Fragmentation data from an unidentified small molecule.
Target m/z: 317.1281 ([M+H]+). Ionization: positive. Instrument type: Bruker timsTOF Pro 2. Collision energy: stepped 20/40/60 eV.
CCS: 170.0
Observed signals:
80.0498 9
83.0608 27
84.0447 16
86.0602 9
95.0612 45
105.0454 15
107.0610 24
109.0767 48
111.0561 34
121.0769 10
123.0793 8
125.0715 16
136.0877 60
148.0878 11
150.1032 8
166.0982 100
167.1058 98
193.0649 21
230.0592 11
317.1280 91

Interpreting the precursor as [M+H]+ gives M = 317.1281 - 1.0073, i.e. 316.1208 Da.
Accurate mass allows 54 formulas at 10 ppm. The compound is C12H20N4O4S (+0.9 ppm, 5 rings plus double bonds).
Working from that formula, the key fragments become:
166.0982 C8H12N3O+, loss of C4H9NO3S
136.0877 C7H10N3+, loss of C5H11NO4S
111.0561 C5H7N2O+, loss of C7H14N2O3S
109.0767 C6H9N2+, loss of C6H12N2O4S
95.0612 C5H7N2+, loss of C7H14N2O4S
Spectrum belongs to 2-(1-methyl-1H-pyrazol-4-yl)-4-(morpholine-4-sulfonyl)morpholine (C12H20N4O4S); structure given as Cn1cc(C2CN(S(=O)(=O)N3CCOCC3)CCO2)cn1.
